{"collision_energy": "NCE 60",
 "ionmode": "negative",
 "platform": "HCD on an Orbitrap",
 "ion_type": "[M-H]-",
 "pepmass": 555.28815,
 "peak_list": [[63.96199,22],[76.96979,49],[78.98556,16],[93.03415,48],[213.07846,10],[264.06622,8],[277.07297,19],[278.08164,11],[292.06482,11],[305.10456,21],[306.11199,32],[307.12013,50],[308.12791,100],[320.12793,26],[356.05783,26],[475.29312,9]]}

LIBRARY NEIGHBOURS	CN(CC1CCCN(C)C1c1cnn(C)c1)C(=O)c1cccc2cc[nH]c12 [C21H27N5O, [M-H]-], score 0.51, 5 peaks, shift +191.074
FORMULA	C31H44N2O5S
FRAGMENTS	320.12793 C20H18NO3-; 308.12791 C19H18NO3-; 307.12013 C19H17NO3-; 306.11199 C19H16NO3-; 305.10456 C19H15NO3-; 93.03415 C6H5O-; 76.96979 CHO2S-; 63.96199 O2S-
SMILES	CCCCc1oc2ccc(NS(C)(=O)=O)cc2c1C(=O)c1ccc(OCCCN(CCCC)CCCC)cc1
NAME	Dronedarone
